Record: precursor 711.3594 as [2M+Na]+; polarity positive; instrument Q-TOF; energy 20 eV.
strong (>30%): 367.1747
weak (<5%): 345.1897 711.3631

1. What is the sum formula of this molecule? C18H24N4O3
2. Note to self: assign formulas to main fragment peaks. 367.1747 C18H24N4NaO3+
